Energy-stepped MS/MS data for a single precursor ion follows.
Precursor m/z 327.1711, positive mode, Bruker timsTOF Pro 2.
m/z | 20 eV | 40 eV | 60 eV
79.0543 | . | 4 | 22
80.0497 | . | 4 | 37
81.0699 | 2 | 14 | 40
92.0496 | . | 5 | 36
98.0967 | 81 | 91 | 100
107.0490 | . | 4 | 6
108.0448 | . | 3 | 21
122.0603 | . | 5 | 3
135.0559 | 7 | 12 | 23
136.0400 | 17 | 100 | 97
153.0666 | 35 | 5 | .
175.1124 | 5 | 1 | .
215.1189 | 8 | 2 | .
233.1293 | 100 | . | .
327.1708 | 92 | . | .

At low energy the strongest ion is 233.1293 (C13H17N2O2+), but at high energy 98.0967 (C6H12N+) outgrows it.
Adduct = [M+H]+
Formula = C19H22N2O3
Smiles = Cc1cc(=O)c(C(=O)NC2CCCCC2Oc2ccccc2)c[nH]1
